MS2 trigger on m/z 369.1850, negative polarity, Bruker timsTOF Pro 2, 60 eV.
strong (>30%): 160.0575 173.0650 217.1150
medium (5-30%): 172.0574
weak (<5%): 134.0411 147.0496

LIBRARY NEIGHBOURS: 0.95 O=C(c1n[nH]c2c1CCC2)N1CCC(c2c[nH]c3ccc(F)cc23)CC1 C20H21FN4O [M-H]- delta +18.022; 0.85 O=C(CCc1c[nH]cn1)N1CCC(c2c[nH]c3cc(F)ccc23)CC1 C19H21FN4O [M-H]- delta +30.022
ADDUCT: [M-H]-
FORMULA: C19H23FN6O
PRECURSOR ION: C19H22FN6O-
FRAGMENTS: 217.1150 C13H14FN2-; 173.0650 C11H8FN-; 172.0574 C11H7FN-; 160.0575 C10H7FN-; 147.0496 C9H6FN-; 134.0411 C8H5FN-
SMILES: CCn1ncnc1CNC(=O)N1CCC(c2c[nH]c3ccc(F)cc23)CC1
